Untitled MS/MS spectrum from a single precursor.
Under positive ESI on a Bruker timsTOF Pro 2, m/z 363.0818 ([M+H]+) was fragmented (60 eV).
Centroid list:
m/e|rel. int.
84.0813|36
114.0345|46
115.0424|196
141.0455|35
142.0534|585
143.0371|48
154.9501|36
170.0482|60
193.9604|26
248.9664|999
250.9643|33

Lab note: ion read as [M+H]+, so M = 363.0818 - 1.0073 = 362.0745 Da.
The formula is C16H19BrN4O (+0.8 ppm, RDBE 9).
Reading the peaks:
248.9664 C10H6BrN2O+, loss of C6H14N2
170.0482 C10H6N2O+, loss of C6H14BrN2
154.9501 C6H4Br+, loss of C10H16N4O
142.0534 C9H6N2+, loss of C7H14BrN2O
84.0813 C5H10N+, loss of C11H10BrN3O; tetrahydropyridinium (piperidine type)
Interpreted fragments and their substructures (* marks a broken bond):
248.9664 *C(=O)c1ccn(-c2cccc(Br)c2)n1
170.0482 *C(=O)c1ccn(-c2cccc(*)c2)n1
154.9501 *c1cccc(Br)c1
142.0534 *c1cccc(-n2ccc(*)n2)c1
Hence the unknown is CNC1CCCN(C(=O)c2ccn(-c3cccc(Br)c3)n2)C1, corresponding to C16H19BrN4O.
The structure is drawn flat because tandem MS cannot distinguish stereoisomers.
